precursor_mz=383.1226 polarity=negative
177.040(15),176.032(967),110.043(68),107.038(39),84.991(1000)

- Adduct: [M-H]-
- Enter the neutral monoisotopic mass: 384.1297
- Which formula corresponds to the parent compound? C18H19F3N2O4
- What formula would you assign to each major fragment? 107.038 C6H5NO-, 84.991 CF3O-
- Putative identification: 3-[2-(3,4-dimethoxyphenyl)ethyl]-1-[4-(trifluoromethoxy)phenyl]urea
- Write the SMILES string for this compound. COc1ccc(CCNC(=O)Nc2ccc(OC(F)(F)F)cc2)cc1OC
- MS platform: Bruker timsTOF Pro 2
- Which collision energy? 40 eV
- Collision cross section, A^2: 187.3
